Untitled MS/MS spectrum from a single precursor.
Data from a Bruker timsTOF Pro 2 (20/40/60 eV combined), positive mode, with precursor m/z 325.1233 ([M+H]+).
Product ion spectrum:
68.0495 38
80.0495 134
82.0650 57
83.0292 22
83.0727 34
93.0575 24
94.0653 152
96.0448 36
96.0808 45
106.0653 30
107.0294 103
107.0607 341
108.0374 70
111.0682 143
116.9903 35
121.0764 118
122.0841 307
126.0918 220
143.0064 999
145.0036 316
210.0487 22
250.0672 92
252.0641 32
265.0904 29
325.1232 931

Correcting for [M+H]+, the parent compound comes out at 325.1233 - 1.0073 = 324.1160 Da.
Of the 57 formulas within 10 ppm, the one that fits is C15H18ClFN4O (+2.2 ppm, RDBE 8).
Key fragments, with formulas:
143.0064 C7H5ClF+, loss of C8H14N4O
122.0841 C7H10N2+, loss of C8H9ClFN2O
121.0764 C7H9N2+, loss of C8H10ClFN2O
107.0607 C6H7N2+, loss of C9H12ClFN2O
107.0294 C7H4F+, loss of C8H15ClN4O
94.0653 C6H8N+, loss of C9H11ClFN3O
80.0495 C5H6N+, loss of C10H13ClFN3O
Fragmentation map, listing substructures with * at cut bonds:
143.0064 *Cc1c(F)cccc1Cl
107.0294 *Cc1c(*)cccc1F
The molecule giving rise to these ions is COC1CN(Cc2c(F)cccc2Cl)CC1c1cn(C)nn1 (C15H18ClFN4O).
